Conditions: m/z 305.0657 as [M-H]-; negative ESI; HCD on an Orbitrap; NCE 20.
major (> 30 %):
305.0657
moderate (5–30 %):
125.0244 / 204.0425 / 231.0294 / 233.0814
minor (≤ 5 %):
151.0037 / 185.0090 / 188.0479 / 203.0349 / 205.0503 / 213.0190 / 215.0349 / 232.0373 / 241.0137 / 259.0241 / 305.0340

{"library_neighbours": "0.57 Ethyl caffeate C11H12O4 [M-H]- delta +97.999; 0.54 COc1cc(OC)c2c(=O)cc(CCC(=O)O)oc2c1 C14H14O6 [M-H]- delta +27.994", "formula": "C15H14O7", "fragments": "259.0241 C13H7O6-, 233.0814 C13H13O4-, 231.0294 C12H7O5-, 204.0425 C11H8O4-, 125.0244 C6H5O3-", "smiles": "CCOC(=O)c1ccc(CC(=O)c2ccc(O)c(O)c2O)o1"}
